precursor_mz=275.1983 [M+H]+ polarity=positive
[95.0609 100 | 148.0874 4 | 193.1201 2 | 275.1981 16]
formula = C14H22N6
smiles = Cn1cc(Cn2cc(CNC3CCCCC3)nn2)cn1
instrument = Bruker timsTOF Pro 2
collision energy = 20 eV
ccs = 175.8
